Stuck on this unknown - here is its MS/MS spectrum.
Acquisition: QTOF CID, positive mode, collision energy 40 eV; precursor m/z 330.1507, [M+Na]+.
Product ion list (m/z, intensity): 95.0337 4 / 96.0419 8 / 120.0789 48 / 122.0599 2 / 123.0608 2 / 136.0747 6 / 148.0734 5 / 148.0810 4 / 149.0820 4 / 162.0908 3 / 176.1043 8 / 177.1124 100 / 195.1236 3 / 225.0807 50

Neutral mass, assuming [M+Na]+: 330.1507 - 22.9892 = 307.1615 Da.
How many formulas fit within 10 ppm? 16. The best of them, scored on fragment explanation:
C15H19F2N5 +2.0 ppm, 99%
C17H25NO2S +2.9 ppm, 99%
C9H21N7O5 +3.5 ppm, 94%
Tie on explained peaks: C17H25NO2S vs C15H19F2N5. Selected C17H25NO2S at +2.9 ppm, RDBE 6.
Assign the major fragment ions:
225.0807 C11H15NO2S+, loss of C6H10Na
177.1124 C9H16NNaO+, loss of C8H9OS
176.1043 C9H15NNaO+, loss of C8H10OS
148.0734 C7H11NNaO+, loss of C10H14OS
136.0747 C8H10NO+, loss of C9H15NaOS
120.0789 C6H11NNa+, loss of C11H14O2S
96.0419 C3H7NNaO+, loss of C14H18OS
Give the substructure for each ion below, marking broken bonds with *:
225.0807 *NC(=O)C(C)S(=O)Cc1ccccc1C
177.1124 *C(C)C(=O)NC1CCCCC1
176.1043 *C(C)C(=O)NC1CCCCC1
148.0734 *C(=O)NC1CCCCC1
Formula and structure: C17H25NO2S; C(c1ccccc1C)S(=O)C(C)C(=O)NC1CCCCC1
